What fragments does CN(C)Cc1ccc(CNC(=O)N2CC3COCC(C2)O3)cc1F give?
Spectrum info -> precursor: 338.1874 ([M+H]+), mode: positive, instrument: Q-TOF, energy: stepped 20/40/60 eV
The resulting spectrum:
+, below 5%: m/z 86.0608, 109.0454, 164.0510
++, 5-30%: m/z 128.0712, 156.0660
+++, above 30% of base peak: m/z 130.0868, 293.1303, 338.1885
CCS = 179.9
